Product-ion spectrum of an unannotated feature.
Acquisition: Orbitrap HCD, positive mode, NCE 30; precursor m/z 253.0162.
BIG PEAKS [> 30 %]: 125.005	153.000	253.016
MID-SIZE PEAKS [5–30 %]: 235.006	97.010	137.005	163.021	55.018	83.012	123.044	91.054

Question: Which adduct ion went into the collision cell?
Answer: [M+H]+
Question: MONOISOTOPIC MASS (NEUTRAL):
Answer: 252.0092
Question: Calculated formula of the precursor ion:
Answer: C11H9O5S+
Question: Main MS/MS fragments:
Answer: 235.006 C11H7O4S+, 163.021 C9H7OS+, 125.005 C6H5OS+, 97.010 C5H5S+, 83.012 C4H3O2+
Question: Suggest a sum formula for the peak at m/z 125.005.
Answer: C6H5OS+
Question: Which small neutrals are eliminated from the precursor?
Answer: H2O (water) to 235.006
Question: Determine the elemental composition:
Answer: C11H8O5S
Question: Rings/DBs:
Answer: 8
Question: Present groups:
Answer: carboxylic acid, benzene ring, furan
Question: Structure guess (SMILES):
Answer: O=C(O)c1ccoc1S(=O)(=O)c1ccccc1
